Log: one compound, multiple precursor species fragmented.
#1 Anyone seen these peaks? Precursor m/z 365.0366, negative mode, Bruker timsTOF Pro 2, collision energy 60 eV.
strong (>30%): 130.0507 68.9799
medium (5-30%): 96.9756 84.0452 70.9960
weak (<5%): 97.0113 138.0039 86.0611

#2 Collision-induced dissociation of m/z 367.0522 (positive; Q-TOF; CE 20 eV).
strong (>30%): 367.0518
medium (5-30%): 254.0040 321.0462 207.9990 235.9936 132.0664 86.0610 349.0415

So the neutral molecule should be 366.0439 from 365.0366 as [M-H]-; 366.0449 from 367.0522 as [M+H]+.
1. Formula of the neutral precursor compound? C16H15ClN2O4S
2. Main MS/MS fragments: from the [M+H]+ precursor, 321.0462 C15H14ClN2O2S+, 235.9936 C11H7ClNOS+, 207.9990 C10H7ClNS+, 132.0664 C5H10NO3+, 86.0610 C4H8NO+
3. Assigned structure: O=C(O)C1COCCN1C(=O)Cc1csc(-c2ccc(Cl)cc2)n1
